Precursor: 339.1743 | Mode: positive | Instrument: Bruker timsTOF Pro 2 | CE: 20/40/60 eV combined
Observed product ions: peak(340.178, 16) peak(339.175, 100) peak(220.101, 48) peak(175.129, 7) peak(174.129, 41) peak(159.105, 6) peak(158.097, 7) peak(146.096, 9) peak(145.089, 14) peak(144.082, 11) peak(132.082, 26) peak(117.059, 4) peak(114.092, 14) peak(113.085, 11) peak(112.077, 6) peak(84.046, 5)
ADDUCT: [M+H]+
FORMULA: C17H26N2O3S
SMILES: CCC1CN(C)c2ccccc2CN1C(=O)CS(=O)(=O)C(C)C
